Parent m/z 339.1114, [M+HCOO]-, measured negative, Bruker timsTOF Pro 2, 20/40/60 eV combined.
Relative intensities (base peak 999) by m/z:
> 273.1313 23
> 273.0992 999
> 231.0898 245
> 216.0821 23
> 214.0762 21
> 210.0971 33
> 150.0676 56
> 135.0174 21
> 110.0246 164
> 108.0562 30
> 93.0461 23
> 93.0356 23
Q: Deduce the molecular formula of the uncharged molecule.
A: C13H15FN4O3
Q: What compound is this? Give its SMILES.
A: Cc1nnc(N2CC(F)CC2CNC(=O)c2ccoc2)o1
